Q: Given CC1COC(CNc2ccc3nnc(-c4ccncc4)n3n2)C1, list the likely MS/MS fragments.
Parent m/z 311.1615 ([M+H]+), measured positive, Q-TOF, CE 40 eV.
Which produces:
Mass RA label
81.070 0.29 C6H9+
169.064 0.43
198.077 0.36 C10H8N5+
212.081 0.21
213.089 0.67 C10H9N6+
225.089 0.65 C11H9N6+
251.104 0.20 C13H11N6+
311.162 1.00 C16H19N6O+
CCS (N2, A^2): 179.7
